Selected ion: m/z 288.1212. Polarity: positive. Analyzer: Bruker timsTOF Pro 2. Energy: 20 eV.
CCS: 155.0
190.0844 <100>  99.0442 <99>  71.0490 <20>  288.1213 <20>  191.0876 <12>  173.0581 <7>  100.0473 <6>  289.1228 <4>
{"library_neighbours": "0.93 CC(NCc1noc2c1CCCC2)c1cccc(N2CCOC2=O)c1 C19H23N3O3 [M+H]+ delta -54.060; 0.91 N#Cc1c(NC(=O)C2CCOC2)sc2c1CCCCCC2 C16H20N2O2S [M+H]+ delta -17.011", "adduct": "[M+H]+", "candidate_formulas": "C9H22FN3O2S2 (+0.6 ppm), C14H16F3NO2 (+2.1 ppm), C11H23ClFNO2S (+6.0 ppm), C7H19FN5O4P (-6.8 ppm), C9H23ClN3O3P (-9.2 ppm); 31 CHNOPSFCl formulas within 10 ppm", "formula": "C14H16F3NO2", "fragments": "190.0844 C9H11F3N+; 99.0442 C5H7O2+; 71.0490 C4H7O+", "smiles": "O=C(NC(Cc1ccccc1)C(F)(F)F)C1CCOC1"}
